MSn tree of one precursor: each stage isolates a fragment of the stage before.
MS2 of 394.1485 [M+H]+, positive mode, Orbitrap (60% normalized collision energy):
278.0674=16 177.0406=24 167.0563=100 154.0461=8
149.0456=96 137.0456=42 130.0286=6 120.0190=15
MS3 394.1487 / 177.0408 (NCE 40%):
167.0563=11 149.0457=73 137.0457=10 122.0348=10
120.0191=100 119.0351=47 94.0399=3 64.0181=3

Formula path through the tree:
C18H19F3N5O2+, minus C11H14F3N gives C7H5N4O2+
FORMULA	C18H18F3N5O2
SMILES	CC(C)(C)n1ncc2c(=O)n(CC(=O)Nc3ccccc3C(F)(F)F)cnc21
